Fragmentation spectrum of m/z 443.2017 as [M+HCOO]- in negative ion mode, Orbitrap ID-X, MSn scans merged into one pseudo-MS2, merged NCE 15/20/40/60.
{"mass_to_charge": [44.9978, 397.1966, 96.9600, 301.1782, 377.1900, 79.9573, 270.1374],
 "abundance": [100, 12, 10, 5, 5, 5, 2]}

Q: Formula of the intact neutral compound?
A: C18H25F3N6O
Q: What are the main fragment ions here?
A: 397.1966 C18H24F3N6O-; 377.1900 C18H23F2N6O-; 301.1782 C15H21N6O-
Q: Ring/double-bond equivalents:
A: 8
Q: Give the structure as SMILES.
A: CCCN(CCC)C(=O)c1cc2n(n1)C(C(F)(F)F)CC(c1cnn(C)c1)N2
